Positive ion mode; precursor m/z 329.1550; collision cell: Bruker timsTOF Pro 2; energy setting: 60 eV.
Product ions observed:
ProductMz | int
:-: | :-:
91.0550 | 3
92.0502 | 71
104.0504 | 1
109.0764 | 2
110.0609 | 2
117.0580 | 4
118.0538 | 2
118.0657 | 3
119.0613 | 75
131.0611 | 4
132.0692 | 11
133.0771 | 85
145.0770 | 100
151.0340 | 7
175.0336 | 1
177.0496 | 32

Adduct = [M+H]+
Formula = C16H20N6S
Smiles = S(Cc1cn2cccc(C)c2n1)c1nnnn1C1CCCCC1
